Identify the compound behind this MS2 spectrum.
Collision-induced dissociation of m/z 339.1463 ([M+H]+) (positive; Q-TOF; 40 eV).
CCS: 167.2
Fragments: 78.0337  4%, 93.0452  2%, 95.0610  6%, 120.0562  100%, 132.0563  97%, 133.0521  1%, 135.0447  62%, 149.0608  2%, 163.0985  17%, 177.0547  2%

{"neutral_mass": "338.1379", "formula": "C18H18N4O3", "rdbe": "12", "groups": "amide; benzene ring; pyridine", "smiles": "CN(Cc1nnc2ccccn12)C(=O)CCc1ccc2c(c1)OCO2"}
